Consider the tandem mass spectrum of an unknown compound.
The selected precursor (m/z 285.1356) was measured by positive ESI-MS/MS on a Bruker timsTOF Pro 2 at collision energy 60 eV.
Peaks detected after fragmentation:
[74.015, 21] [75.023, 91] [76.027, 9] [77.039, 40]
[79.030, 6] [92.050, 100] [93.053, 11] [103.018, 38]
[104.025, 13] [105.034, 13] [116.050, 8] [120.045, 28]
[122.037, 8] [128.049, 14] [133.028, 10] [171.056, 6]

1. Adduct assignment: [M+H]+
2. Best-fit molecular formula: C15H16N4O2
3. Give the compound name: N1-propyl-N3-(pyrazin-2-yl)benzene-1,3-dicarboxamide
4. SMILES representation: CCCNC(=O)c1cccc(C(=O)Nc2cnccn2)c1
